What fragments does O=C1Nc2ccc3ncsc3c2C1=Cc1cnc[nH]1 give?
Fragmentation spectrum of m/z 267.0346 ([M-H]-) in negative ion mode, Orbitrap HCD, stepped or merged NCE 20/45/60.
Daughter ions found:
strong (>30%): 267.034
medium (5-30%): 41.998
weak (<5%): 67.030 206.059 224.028 233.046
